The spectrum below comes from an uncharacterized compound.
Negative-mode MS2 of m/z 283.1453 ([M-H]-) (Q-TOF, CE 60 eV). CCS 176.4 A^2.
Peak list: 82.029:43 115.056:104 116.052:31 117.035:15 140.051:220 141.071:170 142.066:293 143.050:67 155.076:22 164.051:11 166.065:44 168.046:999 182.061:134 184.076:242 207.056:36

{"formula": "C17H20N2O2", "smiles": "Cc1[nH]c(=O)c(C(=O)NCC(C)C)cc1-c1ccccc1"}
